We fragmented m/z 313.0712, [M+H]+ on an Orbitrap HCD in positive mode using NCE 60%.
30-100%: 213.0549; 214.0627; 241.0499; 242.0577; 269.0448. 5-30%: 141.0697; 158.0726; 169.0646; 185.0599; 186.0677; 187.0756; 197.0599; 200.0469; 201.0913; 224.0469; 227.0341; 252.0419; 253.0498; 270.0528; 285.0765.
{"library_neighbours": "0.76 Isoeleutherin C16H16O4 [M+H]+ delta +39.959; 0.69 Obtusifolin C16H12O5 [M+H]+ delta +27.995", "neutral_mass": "312.0634", "candidate_formulas": "C7H16ClF3N4O2S (+1.5 ppm), C17H12O6 (+1.7 ppm), C6H16F3N4O3PS (+2.1 ppm), C9H10FN8O2P (-2.9 ppm), C10H10ClFN8O (-3.5 ppm); 34 CHNOPSFCl formulas within 5 ppm", "formula": "C17H12O6", "class": "Coumarins and derivatives / Furanocoumarins", "smiles": "COc1cc2c(c3oc(=O)c4c(c13)CCC4=O)C1C=COC1O2", "name": "AFLATOXIN B1"}
